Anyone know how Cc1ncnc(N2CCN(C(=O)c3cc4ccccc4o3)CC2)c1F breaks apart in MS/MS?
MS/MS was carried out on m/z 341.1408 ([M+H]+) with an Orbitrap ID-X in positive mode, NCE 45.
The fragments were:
mz | int
70.0649 | 65
145.0282 | 868
154.0773 | 49
188.0706 | 31
214.0862 | 999
216.0769 | 71
341.1401 | 87
